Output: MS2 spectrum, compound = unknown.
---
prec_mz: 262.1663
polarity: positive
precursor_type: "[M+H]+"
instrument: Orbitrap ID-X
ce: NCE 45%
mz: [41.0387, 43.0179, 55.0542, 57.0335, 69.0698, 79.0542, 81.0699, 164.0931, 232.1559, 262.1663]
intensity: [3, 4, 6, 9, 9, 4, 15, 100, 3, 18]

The [M+H]+ assignment implies a neutral mass of 262.1663 - 1.0073 = 261.1590 Da.
Of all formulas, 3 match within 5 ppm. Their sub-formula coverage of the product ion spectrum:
C13H19N5O +0.2 ppm, 100%
C13H27NS2 +2.0 ppm, 21%
C10H20FN5O2 -4.1 ppm, 35%
C13H19N5O is favoured by the fragmentation data (+0.2 ppm; RDBE 7).
Product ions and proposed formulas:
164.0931 C7H10N5+, loss of C6H10O
81.0699 C6H9+, loss of C7H11N5O
79.0542 C6H7+, loss of C7H13N5O
69.0698 C5H9+, loss of C8H11N5O
57.0335 C3H5O+, loss of C10H15N5
55.0542 C4H7+, loss of C9H13N5O
43.0179 C2H3O+, loss of C11H17N5
Portions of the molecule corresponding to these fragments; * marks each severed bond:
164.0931 *n1cnc2c(N(C)C)ncnc21
We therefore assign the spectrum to CN(C)c1ncnc2c1ncn2CC1CCCOC1, a compound of formula C13H19N5O.
